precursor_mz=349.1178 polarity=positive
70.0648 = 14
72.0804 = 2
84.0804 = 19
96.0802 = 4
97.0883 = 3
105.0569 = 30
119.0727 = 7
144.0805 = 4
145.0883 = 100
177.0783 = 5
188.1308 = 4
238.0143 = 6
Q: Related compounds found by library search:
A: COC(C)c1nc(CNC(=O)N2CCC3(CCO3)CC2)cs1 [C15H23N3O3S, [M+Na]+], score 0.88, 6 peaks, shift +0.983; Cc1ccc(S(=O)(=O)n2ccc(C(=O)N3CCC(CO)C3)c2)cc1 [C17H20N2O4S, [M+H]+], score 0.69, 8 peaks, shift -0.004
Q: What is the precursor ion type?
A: [M+H]+
Q: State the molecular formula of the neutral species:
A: C15H19F3N2O2S
Q: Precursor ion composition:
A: C15H20F3N2O2S+
Q: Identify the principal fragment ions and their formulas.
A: 145.0883 C10H11N+; 105.0569 C7H7N+; 84.0804 C5H10N+
Q: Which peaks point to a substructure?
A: 70.0648 = pyrrolinium (proline/pyrrolidine immonium)
Q: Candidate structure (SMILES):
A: O=S(=O)(c1ccc(N2CCC(N3CCCC3)C2)cc1)C(F)(F)F
Q: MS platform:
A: Orbitrap ID-X
Q: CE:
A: 60% (normalized)
